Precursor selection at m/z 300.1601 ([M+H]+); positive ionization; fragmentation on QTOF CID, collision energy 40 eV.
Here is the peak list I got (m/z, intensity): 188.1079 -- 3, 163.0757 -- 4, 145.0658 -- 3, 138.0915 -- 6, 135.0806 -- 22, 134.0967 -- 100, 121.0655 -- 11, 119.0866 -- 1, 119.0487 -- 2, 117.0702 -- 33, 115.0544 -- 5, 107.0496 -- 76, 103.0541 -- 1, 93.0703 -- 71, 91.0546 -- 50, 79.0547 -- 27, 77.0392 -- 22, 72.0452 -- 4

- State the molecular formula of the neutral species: C18H21NO3
- Write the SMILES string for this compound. CCC(NC(=O)C1CC2C=CC1C2)(C(=O)O)c1ccccc1
